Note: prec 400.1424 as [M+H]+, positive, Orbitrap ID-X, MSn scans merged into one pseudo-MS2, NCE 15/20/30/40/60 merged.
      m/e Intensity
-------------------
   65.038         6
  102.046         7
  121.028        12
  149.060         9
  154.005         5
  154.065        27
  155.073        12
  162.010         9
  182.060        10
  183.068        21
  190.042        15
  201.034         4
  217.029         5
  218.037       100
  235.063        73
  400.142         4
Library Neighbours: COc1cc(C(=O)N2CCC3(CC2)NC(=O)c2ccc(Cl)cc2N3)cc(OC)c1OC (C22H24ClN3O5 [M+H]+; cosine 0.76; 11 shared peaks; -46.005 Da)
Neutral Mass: 399.1350
Formula: C21H22ClN3O3
Fragments: 235.063 C12H12ClN2O+, 218.037 C12H9ClNO+, 154.065 C11H8N+
Smiles: CCOc1ccc(C(=O)N2CCC3(CC2)NC(=O)c2cccc(Cl)c2N3)cc1
Name: 8'-CHLORO-1-(4-ETHOXYBENZOYL)-3',4'-DIHYDRO-1'H-SPIRO[PIPERIDINE-4,2'-QUINAZOLIN]-4'-ONE
